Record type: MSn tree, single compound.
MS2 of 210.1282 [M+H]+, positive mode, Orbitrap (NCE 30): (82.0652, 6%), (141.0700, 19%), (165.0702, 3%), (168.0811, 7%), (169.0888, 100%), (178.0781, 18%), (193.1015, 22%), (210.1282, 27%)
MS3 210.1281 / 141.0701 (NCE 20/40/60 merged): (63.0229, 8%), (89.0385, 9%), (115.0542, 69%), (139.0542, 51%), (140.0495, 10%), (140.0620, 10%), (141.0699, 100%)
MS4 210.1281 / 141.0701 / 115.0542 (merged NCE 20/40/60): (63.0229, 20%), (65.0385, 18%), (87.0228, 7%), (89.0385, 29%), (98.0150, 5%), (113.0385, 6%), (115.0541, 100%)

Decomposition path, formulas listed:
C15H16N+, minus C4H7N gives C11H9+, minus C2H2 gives C9H7+
- What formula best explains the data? C15H15N
- Compound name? Centanafadine
- Enter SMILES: c1ccc2cc(C34CNCC3C4)ccc2c1
